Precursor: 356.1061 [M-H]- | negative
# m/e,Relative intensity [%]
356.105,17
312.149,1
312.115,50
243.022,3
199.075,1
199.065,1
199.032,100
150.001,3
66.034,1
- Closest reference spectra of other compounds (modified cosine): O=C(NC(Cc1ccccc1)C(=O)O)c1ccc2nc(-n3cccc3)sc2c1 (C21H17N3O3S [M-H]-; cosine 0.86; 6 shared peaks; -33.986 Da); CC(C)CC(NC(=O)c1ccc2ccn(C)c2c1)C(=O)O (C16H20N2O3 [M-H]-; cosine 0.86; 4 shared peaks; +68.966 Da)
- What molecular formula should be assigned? C18H19N3O3S
- Key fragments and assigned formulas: 312.115 C17H18N3OS-, 243.022 C12H7N2O2S-, 199.032 C11H7N2S-
- Likely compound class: Amino acids, peptides, and analogues
- Functional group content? carboxylic acid; amide; benzene ring; thiazole
- What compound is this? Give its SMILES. CCC(C)C(NC(=O)c1ccc2nc(-n3cccc3)sc2c1)C(=O)O
- What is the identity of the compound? N-{[2-(1H-Pyrrol-1-yl)-1,3-benzothiazol-6-yl]carbonyl}-L-isoleucine
- Instrument: Orbitrap ID-X
- CE: stepped or merged NCE 20/30/60
